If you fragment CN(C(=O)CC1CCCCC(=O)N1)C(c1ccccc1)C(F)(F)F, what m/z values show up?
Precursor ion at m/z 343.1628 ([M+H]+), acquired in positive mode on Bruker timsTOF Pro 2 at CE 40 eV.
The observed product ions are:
232.0959 22 C11H13F3NO+
190.0847 87 C9H11F3N+
159.0424 662 C8H6F3+
154.0872 57 C8H12NO2+
137.0607 28 C8H9O2+
112.0766 999 C6H10NO+
109.0654 81
109.0458 82
95.0499 62
94.0660 56
84.0817 218 C5H10N+
81.0708 40 C6H9+
69.0711 43 C5H9+
